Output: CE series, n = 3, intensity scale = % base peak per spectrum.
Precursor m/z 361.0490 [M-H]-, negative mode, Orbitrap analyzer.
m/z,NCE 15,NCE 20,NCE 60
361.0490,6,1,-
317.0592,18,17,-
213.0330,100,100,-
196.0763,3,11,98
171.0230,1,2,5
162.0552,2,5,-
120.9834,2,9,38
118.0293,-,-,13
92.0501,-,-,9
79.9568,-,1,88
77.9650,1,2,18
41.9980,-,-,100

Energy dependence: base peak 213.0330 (C8H9N2O3S-) at low CE -> 41.9980 (CNO-) at high CE.
{"formula": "C16H14N2O6S", "smiles": "c1ccc(C(=O)Nc2ccc(S(=O)(=O)NC(C)=O)cc2)c(C(=O)O)c1", "name": "Phthalylsulfacetamide"}
